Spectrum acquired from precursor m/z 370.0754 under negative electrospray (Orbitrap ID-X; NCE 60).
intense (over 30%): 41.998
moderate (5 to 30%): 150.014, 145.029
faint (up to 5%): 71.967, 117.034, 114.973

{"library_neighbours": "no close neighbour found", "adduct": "[M-H]-", "formula": "C19H17NO5S", "diagnostic_ions": "41.998 = cyanate", "rdbe": "12", "class": "Organooxygen compounds / Carbonyl compounds", "smiles": "c1(OC)cccc(C(=O)COc2ccc(CC3SC(=O)NC3=O)cc2)c1"}
